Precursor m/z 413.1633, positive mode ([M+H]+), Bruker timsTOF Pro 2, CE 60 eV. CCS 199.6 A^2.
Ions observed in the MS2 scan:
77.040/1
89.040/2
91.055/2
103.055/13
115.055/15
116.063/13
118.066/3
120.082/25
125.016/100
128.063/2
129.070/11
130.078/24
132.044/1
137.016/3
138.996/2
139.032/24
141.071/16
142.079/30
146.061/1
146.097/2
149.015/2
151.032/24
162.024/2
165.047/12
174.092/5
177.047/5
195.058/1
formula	C23H25ClN2O3
smiles	Cc1ccc(N2CCC(NC(=O)C3(c4ccccc4Cl)CCOCC3)C2=O)cc1
